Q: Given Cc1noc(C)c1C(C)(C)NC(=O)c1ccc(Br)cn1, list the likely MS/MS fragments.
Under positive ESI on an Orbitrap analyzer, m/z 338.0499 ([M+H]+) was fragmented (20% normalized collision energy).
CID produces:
96.0809:37[C6H10N+] 138.0914:999[C8H12NO+] 200.9658:179[C6H6BrN2O+] 201.9498:28 240.9971:82[C9H10BrN2O+] 338.0490:35[C14H17BrN3O2+]
